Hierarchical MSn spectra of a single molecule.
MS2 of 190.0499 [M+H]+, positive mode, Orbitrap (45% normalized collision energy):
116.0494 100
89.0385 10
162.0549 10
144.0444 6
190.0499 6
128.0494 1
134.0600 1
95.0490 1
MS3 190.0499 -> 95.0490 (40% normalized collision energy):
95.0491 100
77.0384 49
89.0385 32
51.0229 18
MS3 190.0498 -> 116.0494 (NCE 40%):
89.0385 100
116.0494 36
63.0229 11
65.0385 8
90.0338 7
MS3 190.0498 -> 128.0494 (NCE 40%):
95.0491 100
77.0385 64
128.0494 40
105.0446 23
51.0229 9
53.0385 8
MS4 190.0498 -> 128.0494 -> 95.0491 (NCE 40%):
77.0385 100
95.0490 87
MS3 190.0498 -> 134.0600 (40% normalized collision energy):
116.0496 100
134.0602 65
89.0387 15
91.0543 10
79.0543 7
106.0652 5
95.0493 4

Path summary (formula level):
C10H8NO3+ -(C2H2O3)-> C8H6N+
C10H8NO3+ -(CH2O3)-> C9H6N+
C10H8NO3+ -(C2O2)-> C8H8NO+
FORMULA: C10H7NO3
SMILES: O=C(O)c1coc(-c2ccccc2)n1
